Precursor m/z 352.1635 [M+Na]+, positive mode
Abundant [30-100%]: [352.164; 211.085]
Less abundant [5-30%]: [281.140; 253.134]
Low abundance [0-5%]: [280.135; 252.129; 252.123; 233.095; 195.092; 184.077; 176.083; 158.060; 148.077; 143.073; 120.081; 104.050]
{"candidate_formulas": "C18H23N3O3 (+1.0 ppm), C11H29ClN5O2P (-1.4 ppm), C14H29ClFNO4 (-8.0 ppm); 36 CHNOPSFCl formulas within 10 ppm", "formula": "C18H23N3O3", "fragments": "211.085 C11H12N2NaO+; 158.060 C10H8NO+", "smiles": "Cc1ccc(-c2cc(CNC(=O)NC3CCC(O)CC3)on2)cc1", "name": "1-(4-hydroxycyclohexyl)-3-{[3-(4-methylphenyl)-1,2-oxazol-5-yl]methyl}urea", "instrument": "Bruker timsTOF Pro 2", "collision_energy": "20/40/60 eV combined", "ccs": "200.3"}
